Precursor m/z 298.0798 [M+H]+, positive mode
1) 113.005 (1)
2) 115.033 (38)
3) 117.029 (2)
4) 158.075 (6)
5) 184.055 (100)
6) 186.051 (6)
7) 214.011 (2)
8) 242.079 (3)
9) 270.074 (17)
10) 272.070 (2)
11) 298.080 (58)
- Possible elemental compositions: C11H15N5OS2 (+2.4 ppm), C19H8FN3 (+7.7 ppm), C11H9F6N3 (+8.3 ppm); 48 CHNOPSFCl formulas within 10 ppm
- Give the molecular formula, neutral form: C11H15N5OS2
- Which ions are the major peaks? 184.055 C7H10N3OS+, 158.075 C6H12N3S+, 115.033 C4H7N2S+
- Assign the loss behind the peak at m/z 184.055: C4H6N2S
- Structural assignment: CCc1nnsc1C(=O)Nc1nnc(C(C)(C)C)s1
- Instrument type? Bruker timsTOF Pro 2
- Energy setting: 20 eV
- Collision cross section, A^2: 170.7
